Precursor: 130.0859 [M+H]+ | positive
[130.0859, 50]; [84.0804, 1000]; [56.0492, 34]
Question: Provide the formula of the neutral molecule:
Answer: C6H11NO2
Question: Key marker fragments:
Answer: 84.0804 = tetrahydropyridinium (piperidine type)
Question: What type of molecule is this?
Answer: Carboxylic acids and derivatives / Amino acids, peptides, and analogues
Question: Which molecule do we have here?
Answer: pipecolate
Question: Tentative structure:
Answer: O=C(O)C1CCCCN1
Question: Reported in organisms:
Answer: Phaseolus vulgaris, Lunaria annua, Homo sapiens and others
Question: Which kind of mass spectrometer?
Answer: Orbitrap ID-X
Question: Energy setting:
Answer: NCE 30
